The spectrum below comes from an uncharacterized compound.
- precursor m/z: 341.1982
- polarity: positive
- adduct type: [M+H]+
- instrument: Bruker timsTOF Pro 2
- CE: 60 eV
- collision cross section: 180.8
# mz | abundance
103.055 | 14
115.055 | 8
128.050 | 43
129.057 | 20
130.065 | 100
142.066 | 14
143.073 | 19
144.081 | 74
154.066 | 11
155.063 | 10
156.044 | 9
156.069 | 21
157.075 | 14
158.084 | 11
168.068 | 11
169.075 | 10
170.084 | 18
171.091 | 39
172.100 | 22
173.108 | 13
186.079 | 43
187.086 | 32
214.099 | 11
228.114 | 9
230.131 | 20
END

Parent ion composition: C19H25N4O2+
Major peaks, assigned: 186.079 C11H10N2O+; 130.065 C9H8N+; 128.050 C9H6N+
Best-fit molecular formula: C19H24N4O2
Structure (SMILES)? CN1CC(N(C)C(=O)c2cc(N(C)C)nc3ccccc23)CCC1=O
